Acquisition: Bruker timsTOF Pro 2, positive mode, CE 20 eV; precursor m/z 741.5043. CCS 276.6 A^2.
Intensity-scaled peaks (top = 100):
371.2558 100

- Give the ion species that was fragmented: [2M+H]+
- Formula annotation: C20H30N6O
